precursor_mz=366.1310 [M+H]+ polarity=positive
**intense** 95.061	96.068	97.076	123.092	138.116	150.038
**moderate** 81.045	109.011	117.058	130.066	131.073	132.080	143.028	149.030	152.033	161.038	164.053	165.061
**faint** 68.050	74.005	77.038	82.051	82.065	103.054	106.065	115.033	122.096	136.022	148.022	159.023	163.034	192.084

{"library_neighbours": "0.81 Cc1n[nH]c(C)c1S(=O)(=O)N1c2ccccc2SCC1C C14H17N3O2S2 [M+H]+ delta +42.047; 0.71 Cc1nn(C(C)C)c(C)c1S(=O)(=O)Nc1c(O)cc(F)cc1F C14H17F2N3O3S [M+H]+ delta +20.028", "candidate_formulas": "C17H23N3O2S2 (+1.5 ppm), C15H28NO3PS2 (-3.0 ppm), C8H22Cl2FN9O2 (-5.6 ppm), C21H19NO5 (-7.1 ppm); 100 CHNOPSFCl formulas within 10 ppm", "formula": "C17H23N3O2S2", "precursor_ion": "C17H24N3O2S2+", "groups": "aniline nitrogen; sulfonamide; thioether; benzene ring; pyrazole", "smiles": "C1(C)CSc2ccccc2N1S(=O)(=O)c1c(C)nn(C(C)C)c1C", "instrument": "Bruker timsTOF Pro 2", "collision_energy": "60 eV", "ccs": "177.7"}
